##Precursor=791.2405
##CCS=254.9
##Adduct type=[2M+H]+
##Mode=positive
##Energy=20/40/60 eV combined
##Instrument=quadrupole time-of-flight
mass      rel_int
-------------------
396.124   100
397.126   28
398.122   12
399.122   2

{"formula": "C18H17N7O2S"}
